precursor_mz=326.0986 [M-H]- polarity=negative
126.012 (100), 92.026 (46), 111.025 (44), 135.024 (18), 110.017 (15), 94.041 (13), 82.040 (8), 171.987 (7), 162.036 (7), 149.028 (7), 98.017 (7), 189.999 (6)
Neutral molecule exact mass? 327.1053. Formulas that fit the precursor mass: C14H18FN3O3S (+1.8 ppm), C9H18F5N3O2S (+5.8 ppm), C11H22NO8P (-7.4 ppm); 56 CHNOPSFCl formulas within 10 ppm. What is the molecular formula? C14H18FN3O3S. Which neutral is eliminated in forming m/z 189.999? C8H12N2. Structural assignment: CCn1nccc1NS(=O)(=O)c1cc(F)ccc1OC(C)C. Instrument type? Bruker timsTOF Pro 2. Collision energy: 60 eV. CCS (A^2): 169.1.
